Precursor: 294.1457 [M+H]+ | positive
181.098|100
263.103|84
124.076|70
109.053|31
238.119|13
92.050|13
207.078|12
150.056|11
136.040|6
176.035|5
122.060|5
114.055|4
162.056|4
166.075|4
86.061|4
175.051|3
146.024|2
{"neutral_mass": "293.1376", "formula": "C14H19N3O4", "fragments": "263.103 C13H15N2O4+; 181.098 C9H13N2O2+; 124.076 C7H10NO+", "name": "4-methoxy-N-methyl-3-(2-propanamidoacetamido)benzamide", "smiles": "CCC(=O)NCC(=O)Nc1cc(C(=O)NC)ccc1OC", "instrument": "Bruker timsTOF Pro 2", "collision_energy": "stepped 20/40/60 eV"}
